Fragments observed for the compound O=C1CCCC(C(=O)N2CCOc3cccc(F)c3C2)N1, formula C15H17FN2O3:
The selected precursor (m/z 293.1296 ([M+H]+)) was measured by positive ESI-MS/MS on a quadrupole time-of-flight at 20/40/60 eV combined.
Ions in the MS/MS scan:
strong (>30%): 98.0602 [C5H8NO+] 168.0825 [C9H11FNO+] 293.1298 [C15H18FN2O3+]
medium (5-30%): 169.0940 72.0444 [C3H6NO+] 70.0652 [C4H8N+] 265.1349 [C14H18FN2O2+] 151.0559 [C9H8FO+]
weak (<5%): 123.0608 [C8H8F+] 222.0924 [C12H13FNO2+]
CCS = 165.9
